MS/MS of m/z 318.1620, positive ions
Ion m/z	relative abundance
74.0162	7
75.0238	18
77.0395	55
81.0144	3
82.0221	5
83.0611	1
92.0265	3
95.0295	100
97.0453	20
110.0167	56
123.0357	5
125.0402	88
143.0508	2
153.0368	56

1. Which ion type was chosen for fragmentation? [M+H]+
2. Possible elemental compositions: C12H23F4N3S (-0.5 ppm), C14H21F2N3O3 (-1.2 ppm), C17H20FN3O2 (+2.4 ppm), C14H24ClF4N (+4.4 ppm), C9H25ClFN7S (-5.5 ppm); 31 CHNOPSFCl formulas within 10 ppm
3. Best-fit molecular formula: C17H20FN3O2
4. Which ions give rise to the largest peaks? 125.0402 C7H6FO+; 97.0453 C6H6F+; 95.0295 C6H4F+; 82.0221 C5H3F+
5. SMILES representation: COc1cc(C(=O)N2CCC(Cc3ncc[nH]3)CC2)ccc1F
6. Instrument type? Bruker timsTOF Pro 2
7. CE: 60 eV
8. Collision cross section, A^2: 175.2
